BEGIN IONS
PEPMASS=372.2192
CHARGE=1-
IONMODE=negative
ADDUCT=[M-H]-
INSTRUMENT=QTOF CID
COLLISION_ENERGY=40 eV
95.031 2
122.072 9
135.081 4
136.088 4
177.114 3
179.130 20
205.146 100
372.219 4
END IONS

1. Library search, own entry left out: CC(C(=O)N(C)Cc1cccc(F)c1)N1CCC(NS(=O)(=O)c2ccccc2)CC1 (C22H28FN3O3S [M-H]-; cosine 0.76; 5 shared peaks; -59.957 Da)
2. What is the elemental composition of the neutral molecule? C20H28FN5O
3. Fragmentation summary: 205.146 C11H17N4-, 179.130 C9H15N4-, 177.114 C9H13N4-, 136.088 C7H10N3-, 122.072 C6H8N3-
4. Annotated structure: CCc1nc(C2CCN(C(C)C(=O)N(C)Cc3cccc(F)c3)CC2)n[nH]1
